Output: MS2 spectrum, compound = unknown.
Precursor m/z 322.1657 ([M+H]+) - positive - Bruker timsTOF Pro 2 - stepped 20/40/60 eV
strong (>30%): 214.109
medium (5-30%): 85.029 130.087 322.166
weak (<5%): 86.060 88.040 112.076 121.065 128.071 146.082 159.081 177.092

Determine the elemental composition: C17H23NO5. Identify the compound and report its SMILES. C1(CC(=O)O)CN(C(=O)CCCOc2ccccc2C)CCO1. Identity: 2-{4-[4-(2-methylphenoxy)butanoyl]morpholin-2-yl}acetic acid.
